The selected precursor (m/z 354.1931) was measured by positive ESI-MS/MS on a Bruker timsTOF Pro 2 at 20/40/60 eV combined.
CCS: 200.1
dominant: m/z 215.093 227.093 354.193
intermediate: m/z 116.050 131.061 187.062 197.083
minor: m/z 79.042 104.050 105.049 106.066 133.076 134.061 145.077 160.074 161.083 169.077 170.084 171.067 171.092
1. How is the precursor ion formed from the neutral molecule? [M+H]+
2. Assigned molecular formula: C19H23N5O2
3. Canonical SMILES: O=C(Nc1cc(-c2ccncc2)n[nH]1)C1CN(C(=O)C2CCCCC2)C1
